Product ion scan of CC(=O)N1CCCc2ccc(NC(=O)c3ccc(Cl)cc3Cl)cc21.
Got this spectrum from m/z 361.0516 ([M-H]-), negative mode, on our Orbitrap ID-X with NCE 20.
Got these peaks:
'144.9609': 161
'173.0711': 75
'215.0815': 62
'361.0506': 999
